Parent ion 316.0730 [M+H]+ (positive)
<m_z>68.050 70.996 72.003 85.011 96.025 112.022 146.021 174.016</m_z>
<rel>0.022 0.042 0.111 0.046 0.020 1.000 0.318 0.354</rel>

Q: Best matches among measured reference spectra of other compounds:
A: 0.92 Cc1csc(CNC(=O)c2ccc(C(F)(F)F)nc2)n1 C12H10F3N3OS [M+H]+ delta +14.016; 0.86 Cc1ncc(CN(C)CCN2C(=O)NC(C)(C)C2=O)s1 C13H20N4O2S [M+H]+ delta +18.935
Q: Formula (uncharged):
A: C13H12F3N3OS
Q: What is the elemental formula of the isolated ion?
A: C13H13F3N3OS+
Q: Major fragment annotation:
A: 174.016 C7H3F3NO+; 146.021 C6H3F3N+; 112.022 C5H6NS+
Q: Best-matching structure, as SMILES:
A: c1(C)csc(CN(C)C(=O)c2cccnc2C(F)(F)F)n1
Q: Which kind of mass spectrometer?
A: Bruker timsTOF Pro 2
Q: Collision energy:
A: 40 eV
Q: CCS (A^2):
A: 160.3
